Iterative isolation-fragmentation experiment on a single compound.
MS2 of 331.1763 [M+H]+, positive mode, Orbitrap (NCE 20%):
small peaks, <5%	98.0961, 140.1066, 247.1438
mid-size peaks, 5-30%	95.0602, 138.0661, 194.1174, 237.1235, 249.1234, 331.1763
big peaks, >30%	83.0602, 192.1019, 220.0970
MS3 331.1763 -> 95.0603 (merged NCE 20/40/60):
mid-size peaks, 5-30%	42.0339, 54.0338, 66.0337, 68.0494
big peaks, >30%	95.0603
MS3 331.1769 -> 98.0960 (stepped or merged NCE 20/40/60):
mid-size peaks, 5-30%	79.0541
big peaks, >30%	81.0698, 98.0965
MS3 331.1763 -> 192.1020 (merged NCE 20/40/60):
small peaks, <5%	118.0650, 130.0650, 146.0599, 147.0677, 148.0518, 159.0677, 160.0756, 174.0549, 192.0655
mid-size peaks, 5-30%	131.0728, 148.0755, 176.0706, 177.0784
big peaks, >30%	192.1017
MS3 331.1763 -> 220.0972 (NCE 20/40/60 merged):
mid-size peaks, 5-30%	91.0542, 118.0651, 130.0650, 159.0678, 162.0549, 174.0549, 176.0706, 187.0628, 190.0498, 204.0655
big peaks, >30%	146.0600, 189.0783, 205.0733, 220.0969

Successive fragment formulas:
C17H23N4O3+ -(C12H16N2O3)-> C5H7N2+
C17H23N4O3+ -(C6H9N3O)-> C11H14NO2+
C17H23N4O3+ -(C5H9N3)-> C12H14NO3+
Question: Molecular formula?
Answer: C17H22N4O3
Question: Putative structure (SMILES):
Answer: COc1cc2c(cc1OC)CN(C(=O)NCc1cn[nH]c1C)CC2
